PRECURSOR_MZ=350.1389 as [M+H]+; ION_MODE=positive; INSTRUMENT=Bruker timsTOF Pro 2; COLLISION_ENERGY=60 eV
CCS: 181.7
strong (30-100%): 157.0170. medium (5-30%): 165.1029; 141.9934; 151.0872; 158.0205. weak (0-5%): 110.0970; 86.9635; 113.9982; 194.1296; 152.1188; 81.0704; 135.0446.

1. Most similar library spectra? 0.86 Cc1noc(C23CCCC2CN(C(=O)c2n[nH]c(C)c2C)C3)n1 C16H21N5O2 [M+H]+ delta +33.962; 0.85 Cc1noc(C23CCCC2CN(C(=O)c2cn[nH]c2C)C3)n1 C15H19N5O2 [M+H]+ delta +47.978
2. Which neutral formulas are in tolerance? C13H21ClFN5O3 (-0.2 ppm), C16H20ClN5O2 (+3.1 ppm), C11H25F2N3O3S2 (+3.1 ppm), C12H26Cl2FN3O3 (-5.4 ppm); 73 CHNOPSFCl formulas within 10 ppm
3. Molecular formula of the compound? C16H20ClN5O2
4. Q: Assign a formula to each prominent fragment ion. 165.1029 C9H13N2O+, 157.0170 C6H6ClN2O+, 151.0872 C8H11N2O+
5. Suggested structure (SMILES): CCc1n[nH]c(C(=O)N2CC3CCCC3(c3nnc(C)o3)C2)c1Cl
